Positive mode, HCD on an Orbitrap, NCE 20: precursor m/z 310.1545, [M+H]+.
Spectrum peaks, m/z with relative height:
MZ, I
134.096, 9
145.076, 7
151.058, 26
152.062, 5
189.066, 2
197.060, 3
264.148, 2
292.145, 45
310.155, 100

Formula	C18H19N3O2
Smiles	CCN(C(=O)Cn1c(CO)nc2ccccc21)c1ccccc1
